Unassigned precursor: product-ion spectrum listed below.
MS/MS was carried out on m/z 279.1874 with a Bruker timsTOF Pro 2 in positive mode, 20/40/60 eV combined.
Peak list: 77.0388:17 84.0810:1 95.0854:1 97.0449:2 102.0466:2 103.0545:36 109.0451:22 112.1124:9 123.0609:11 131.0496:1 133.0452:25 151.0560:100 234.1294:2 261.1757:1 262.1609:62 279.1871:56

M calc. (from [M+H]+): 279.1874 - 1.0073 = 278.1801 Da
Mass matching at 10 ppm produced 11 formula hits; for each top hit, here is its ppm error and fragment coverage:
C16H23FN2O +2.5 ppm, 100%
C16H26N2S -5.6 ppm, 23%
C19H22N2 +6.6 ppm, 23%
Only C16H23FN2O explains m/z 133.0452, assigning it to C9H6F+; C19H22N2 does not.
Fragments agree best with C16H23FN2O, which has 6 rings plus double bonds and a +2.5 ppm error.
With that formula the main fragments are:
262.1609 C16H21FNO+, loss of ammonia (H3N)
151.0560 C9H8FO+, loss of C7H16N2
133.0452 C9H6F+, loss of C7H18N2O
109.0451 C7H6F+, loss of C9H18N2O; fluorobenzyl
103.0545 C8H7+, loss of C8H17FN2O
For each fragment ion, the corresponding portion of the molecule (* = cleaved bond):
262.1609 *CCC1CCCCN1C(=O)c1cc(F)ccc1CC
151.0560 *C(=O)c1cc(F)ccc1CC
109.0451 *Cc1ccc(F)cc1*
103.0545 *c1ccc(CC)c(*)c1
What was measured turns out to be CCc1ccc(F)cc1C(=O)N1CCCCC1CCN, i.e. C16H23FN2O.
